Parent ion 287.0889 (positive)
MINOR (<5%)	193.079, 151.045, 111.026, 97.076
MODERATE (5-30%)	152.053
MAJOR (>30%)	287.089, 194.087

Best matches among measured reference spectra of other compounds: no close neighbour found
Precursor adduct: [M+H-H2O]+
Possible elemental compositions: C14H15F3O4 (-0.2 ppm), C12H20N2O3S2 (+2.1 ppm), C7H15F3N6O2S (-2.4 ppm), C9H13FN6O5 (-3.1 ppm), C11H22ClFO4S (+3.5 ppm); 31 CHNOPSFCl formulas within 5 ppm
Assigned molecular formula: C12H20N2O3S2
Which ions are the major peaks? 194.087 C10H14N2S+, 152.053 C8H10NS+, 97.076 C5H9N2+
Proposed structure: CCS(=O)(=O)N1CCN(CC(O)c2cccs2)CC1
Instrument: Orbitrap ID-X
Collision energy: 30% (normalized)
